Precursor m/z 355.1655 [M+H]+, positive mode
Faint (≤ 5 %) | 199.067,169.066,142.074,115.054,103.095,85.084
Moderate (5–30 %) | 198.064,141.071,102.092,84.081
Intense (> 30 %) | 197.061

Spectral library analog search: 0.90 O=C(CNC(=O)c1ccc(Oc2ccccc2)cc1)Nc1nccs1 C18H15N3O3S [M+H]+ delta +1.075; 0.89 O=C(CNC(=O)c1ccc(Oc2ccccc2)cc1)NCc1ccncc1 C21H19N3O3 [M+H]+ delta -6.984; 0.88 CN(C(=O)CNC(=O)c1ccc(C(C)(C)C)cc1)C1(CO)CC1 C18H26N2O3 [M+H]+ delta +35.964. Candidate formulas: C20H22N2O4 (+0.8 ppm), C15H23ClN6O2 (+3.2 ppm), C18H27O5P (-3.9 ppm); 65 CHNOPSFCl formulas within 10 ppm. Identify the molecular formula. C20H22N2O4. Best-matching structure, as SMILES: O=C(NCC(=O)N1CCCC(O)C1)c1ccc(Oc2ccccc2)cc1. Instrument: Bruker timsTOF Pro 2. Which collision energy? 40 eV. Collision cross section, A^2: 192.7.
